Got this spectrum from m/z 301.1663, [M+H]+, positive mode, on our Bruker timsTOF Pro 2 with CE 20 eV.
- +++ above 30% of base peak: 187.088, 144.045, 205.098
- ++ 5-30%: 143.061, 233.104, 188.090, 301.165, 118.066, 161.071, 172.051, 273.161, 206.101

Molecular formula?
C16H20N4O2
Which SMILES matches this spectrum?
O=C(NCCOC1CCCC1)c1ccccc1-n1ccnn1
